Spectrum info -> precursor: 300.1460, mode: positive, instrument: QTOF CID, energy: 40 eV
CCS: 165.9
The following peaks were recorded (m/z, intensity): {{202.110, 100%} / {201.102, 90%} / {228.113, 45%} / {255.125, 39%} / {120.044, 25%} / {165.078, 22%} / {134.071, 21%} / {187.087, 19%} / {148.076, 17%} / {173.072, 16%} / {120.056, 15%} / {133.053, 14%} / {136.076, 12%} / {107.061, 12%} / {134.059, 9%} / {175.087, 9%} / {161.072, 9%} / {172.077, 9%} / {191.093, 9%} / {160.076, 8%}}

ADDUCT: [M+H]+
FORMULA: C15H17N5O2
SMILES: NC(=O)c1cncc(N2CCN(c3ccccc3O)CC2)n1
